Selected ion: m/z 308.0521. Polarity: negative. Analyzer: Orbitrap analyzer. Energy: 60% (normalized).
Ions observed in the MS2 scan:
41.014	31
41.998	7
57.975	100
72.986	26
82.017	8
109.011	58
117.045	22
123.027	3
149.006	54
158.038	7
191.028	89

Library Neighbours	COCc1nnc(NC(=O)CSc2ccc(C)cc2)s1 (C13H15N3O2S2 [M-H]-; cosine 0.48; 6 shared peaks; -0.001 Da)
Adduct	[M-H]-
Neutral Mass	309.0606
Candidate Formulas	C8H7F4N7O2 (-1.2 ppm), C13H9F6NO (+1.8 ppm), C18H9F2NO2 (-2.5 ppm), C13H15N3O2S2 (-3.9 ppm), C9H12FN3O8 (-4.7 ppm); 31 CHNOPSFCl formulas within 5 ppm
Formula	C13H15N3O2S2
Fragments	158.038 C5H8N3OS-; 149.006 C8H5OS-; 109.011 C6H5S-; 57.975 CNS-; 41.998 CNO-
Diagnostic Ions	41.998 = cyanate
Smiles	CCOCc1nnc(NC(=O)CSc2ccccc2)s1
